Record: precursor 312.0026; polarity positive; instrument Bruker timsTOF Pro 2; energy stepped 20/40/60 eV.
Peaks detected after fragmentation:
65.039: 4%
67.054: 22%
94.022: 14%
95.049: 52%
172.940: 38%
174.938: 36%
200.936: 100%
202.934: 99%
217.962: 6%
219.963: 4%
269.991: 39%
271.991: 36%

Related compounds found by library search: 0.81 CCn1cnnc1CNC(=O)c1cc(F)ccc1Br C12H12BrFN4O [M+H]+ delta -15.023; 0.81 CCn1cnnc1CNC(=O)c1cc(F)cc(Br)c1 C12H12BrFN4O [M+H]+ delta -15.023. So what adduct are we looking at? [M+H-CH3OH]+. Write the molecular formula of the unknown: C14H15BrFNO3. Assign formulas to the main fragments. 269.991 C11H10BrFNO+, 217.962 C7H6BrFNO+, 200.936 C7H3BrFO+, 172.940 C6H3BrF+, 95.049 C6H7O+, 94.022 C6H3F+, 67.054 C5H7+, 65.039 C5H5+. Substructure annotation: ester; amide; methoxy; benzene ring; aryl fluoride; aryl bromide. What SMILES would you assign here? COC(=O)CC(NC(=O)c1cc(F)ccc1Br)C1CC1.
